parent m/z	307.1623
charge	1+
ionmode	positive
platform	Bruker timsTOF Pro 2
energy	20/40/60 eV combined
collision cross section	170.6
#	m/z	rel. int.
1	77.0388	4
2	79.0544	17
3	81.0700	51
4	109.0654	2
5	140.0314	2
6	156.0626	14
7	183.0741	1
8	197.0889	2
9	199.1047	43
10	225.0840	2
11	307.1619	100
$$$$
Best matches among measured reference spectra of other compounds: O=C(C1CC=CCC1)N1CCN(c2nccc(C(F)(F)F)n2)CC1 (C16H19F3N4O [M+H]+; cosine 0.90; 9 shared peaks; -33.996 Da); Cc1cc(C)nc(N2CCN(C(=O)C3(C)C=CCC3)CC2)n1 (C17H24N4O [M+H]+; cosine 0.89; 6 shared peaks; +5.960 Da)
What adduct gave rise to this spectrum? [M+Na]+
Give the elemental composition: C14H24N2O4
Major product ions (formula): 81.0700 C6H9+, 79.0544 C6H7+, 77.0388 C6H5+
Which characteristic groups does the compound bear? carboxylic acid; amide
Candidate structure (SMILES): CC(C)CN(CC(N)=O)C(=O)C1CCCC(C(=O)O)C1
Compound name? 3-[(carbamoylmethyl)(2-methylpropyl)carbamoyl]cyclohexane-1-carboxylic acid
